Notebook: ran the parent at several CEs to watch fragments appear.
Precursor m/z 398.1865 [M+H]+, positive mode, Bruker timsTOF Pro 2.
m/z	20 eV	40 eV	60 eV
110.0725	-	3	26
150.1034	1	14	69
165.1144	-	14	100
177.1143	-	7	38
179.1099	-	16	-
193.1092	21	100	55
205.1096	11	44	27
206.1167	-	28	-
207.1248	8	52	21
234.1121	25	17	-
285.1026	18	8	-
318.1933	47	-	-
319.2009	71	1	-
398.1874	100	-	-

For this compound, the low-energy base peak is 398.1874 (C17H28N5O4S+) and the high-energy base peak is 165.1144 (C8H13N4+).
1. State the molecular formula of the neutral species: C17H27N5O4S
2. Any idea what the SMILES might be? Cn1nccc1N1CCCC(N(CC(=O)NC2CCCC2)S(C)(=O)=O)C1=O
3. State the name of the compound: N-cyclopentyl-2-{N-[1-(1-methyl-1H-pyrazol-5-yl)-2-oxopiperidin-3-yl]methanesulfonamido}acetamide
